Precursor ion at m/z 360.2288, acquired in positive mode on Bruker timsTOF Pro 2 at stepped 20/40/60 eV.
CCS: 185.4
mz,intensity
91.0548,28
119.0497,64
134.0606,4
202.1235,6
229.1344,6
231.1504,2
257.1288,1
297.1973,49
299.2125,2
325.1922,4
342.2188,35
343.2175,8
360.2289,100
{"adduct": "[M+H]+", "neutral_losses": "H2O (water) to 342.2188", "formula": "C20H29N3O3", "smiles": "NC(=O)CC1(O)CCCN(Cc2cccc(C(=O)N3CCCCC3)c2)C1"}
